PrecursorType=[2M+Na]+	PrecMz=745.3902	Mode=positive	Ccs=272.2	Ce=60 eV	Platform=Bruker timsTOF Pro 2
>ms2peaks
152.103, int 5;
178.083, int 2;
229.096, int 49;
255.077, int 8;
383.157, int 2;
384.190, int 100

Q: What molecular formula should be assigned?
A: C19H27N3O4
Q: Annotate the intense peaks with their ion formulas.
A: 384.190 C19H27N3NaO4+, 229.096 C13H13N2O2+
Q: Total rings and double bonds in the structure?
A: 8
Q: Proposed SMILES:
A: COC(=O)c1ccc(CNC(=O)NC2CCCCC2OC)nc1C1CC1
